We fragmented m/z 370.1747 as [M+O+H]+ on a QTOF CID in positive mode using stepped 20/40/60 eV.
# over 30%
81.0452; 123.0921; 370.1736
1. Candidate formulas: C18H22F3N3O (+2.9 ppm), C10H21F2N9O3 (-2.9 ppm), C15H29ClFN3OS (+6.0 ppm), C17H30ClF2NS (-8.6 ppm); 44 CHNOPSFCl formulas within 10 ppm
2. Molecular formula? C18H22F3N3O
3. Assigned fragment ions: 123.0921 C7H11N2+, 81.0452 C4H5N2+
4. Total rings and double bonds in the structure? 8
5. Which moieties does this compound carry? alcohol; tertiary amine; benzene ring; pyrrolidine; pyrazole; trifluoromethyl
6. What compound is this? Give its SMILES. CC(C)n1ccc(CN2CC(O)CC2c2ccccc2C(F)(F)F)n1
